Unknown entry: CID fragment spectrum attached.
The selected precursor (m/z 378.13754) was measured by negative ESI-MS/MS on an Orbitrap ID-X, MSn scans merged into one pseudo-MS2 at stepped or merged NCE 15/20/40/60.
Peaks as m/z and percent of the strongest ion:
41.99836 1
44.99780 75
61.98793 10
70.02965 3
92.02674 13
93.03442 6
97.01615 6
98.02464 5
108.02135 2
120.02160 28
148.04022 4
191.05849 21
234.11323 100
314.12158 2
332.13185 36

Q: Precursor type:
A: [M+HCOO]-
Q: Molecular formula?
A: C18H23NO3S
Q: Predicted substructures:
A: amide, alcohol, benzene ring, thiophene
Q: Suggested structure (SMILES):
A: CC(C)Oc1ccc(C(=O)NCC(C)(O)Cc2ccsc2)cc1
